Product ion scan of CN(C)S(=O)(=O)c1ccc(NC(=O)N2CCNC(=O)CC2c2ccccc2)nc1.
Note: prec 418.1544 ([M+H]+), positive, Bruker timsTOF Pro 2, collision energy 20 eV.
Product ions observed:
86.061(3) C4H8NO+
174.092(33) C11H12NO+
191.119(100) C11H15N2O+
202.066(5)
217.098(3) C12H13N2O2+
228.045(23)
314.093(23)
418.156(26) C19H24N5O4S+
